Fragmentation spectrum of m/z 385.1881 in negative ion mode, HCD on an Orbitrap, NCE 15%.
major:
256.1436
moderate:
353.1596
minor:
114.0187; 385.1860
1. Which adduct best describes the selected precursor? [M-H]-
2. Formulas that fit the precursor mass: C20H26N4O4 (-0.1 ppm), C17H30ClF3N2O2 (+1.5 ppm), C17H27FN4O5 (-3.0 ppm), C18H31N2O5P (-4.4 ppm), C11H25F3N10S (+4.5 ppm); 40 CHNOPSFCl formulas within 5 ppm
3. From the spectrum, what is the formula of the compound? C20H26N4O4
4. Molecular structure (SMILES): COC(=O)C(C)NC(=O)N1CCN(C(=O)CCc2c[nH]c3ccccc23)CC1
